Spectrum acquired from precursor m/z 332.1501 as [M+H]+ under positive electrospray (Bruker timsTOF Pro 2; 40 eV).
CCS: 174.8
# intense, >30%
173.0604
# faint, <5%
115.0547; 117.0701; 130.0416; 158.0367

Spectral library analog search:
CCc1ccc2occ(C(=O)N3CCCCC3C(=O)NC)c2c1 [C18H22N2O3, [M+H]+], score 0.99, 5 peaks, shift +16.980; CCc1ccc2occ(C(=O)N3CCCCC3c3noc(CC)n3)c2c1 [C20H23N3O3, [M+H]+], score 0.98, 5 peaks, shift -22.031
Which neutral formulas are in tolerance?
C9H23F2N7S2 (+1.2 ppm), C18H21NO5 (+2.6 ppm), C11H24ClF2N5S (+5.8 ppm), C17H22N3O2P (-6.5 ppm); 43 CHNOPSFCl formulas within 10 ppm
What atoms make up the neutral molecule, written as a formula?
C18H21NO5
Functional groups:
ester; amide; methoxy; benzene ring; furan
Deduced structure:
CCc1ccc2occ(C(=O)NC3(C(=O)OC)CCOCC3)c2c1
What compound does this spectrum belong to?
methyl 4-(5-ethyl-1-benzofuran-3-amido)oxane-4-carboxylate
